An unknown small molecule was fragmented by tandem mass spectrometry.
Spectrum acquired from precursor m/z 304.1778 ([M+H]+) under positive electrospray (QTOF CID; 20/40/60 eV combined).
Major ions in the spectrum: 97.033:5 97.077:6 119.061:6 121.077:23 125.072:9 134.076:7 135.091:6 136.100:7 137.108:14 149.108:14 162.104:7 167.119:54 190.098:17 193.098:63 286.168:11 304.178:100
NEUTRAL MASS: 303.1695
PRECURSOR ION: C15H22N5O2+
FRAGMENTS: 286.168 C15H20N5O+; 193.098 C10H13N2O2+; 190.098 C10H12N3O+; 167.119 C9H15N2O+; 149.108 C9H13N2+; 137.108 C8H13N2+; 125.072 C6H9N2O+; 121.077 C7H9N2+
FORMULA: C15H21N5O2
SMILES: CCn1cc(NC(=O)C2CCOC2c2nccn2CC)cn1
